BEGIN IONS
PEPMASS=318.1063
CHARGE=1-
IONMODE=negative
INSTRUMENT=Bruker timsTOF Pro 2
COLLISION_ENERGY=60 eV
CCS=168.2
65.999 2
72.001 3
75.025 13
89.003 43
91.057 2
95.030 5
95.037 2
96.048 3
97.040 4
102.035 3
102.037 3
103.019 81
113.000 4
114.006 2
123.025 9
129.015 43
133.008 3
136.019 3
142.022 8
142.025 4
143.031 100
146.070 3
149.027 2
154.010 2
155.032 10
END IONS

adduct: [M-H]-
neutral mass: 319.1132
precursor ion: C16H14F2N3O2-
fragments: 155.032 C8H5F2O-; 143.031 C7H5F2O-; 123.025 C7H4FO-; 103.019 C7H3O-; 89.003 C6HO-
formula: C16H15F2N3O2
rdbe: 10
groups: amide; benzene ring; aryl fluoride; alkyne
smiles: C#CCCC1(CCC(=O)NC2COc3cc(F)cc(F)c32)N=N1
